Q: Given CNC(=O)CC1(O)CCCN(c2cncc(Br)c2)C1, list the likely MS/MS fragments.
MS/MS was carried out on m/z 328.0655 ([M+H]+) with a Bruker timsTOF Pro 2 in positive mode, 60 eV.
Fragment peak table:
106.0530 ... 16 "C6H6N2+"
119.0612 ... 13 "C7H7N2+"
130.0658 ... 11 "C9H8N+"
143.0610 ... 13
144.0705 ... 29 "C9H8N2+"
147.0920 ... 58 "C9H11N2+"
155.9445 ... 81 "C5H3BrN+"
157.0767 ... 28 "C10H9N2+"
171.0922 ... 46 "C11H11N2+"
182.9560 ... 17 "C6H4BrN2+"
184.9717 ... 60 "C6H6BrN2+"
196.9715 ... 13 "C7H6BrN2+"
198.9871 ... 11 "C7H8BrN2+"
208.9725 ... 48 "C8H6BrN2+"
221.9792 ... 11 "C9H7BrN2+"
222.9864 ... 18 "C9H8BrN2+"
234.9871 ... 77 "C10H8BrN2+"
235.9943 ... 59 "C10H9BrN2+"
251.0184 ... 100 "C11H12BrN2+"
255.0136 ... 33 "C10H12BrN2O+"
CCS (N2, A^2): 167.6
